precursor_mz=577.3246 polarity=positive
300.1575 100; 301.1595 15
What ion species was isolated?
[2M+Na]+
Predicted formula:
C16H23NO3
Annotate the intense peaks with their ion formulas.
300.1575 C16H23NNaO3+
Instrument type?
Bruker timsTOF Pro 2
Which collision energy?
40 eV
Collision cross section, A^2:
237.5
